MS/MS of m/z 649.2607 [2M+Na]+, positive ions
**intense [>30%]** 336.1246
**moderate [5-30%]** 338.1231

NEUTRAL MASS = 313.1348
FORMULA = C15H23NO4S
FRAGMENTS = 336.1246 C15H23NNaO4S+
INSTRUMENT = Bruker timsTOF Pro 2
COLLISION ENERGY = 40 eV
CCS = 261.6
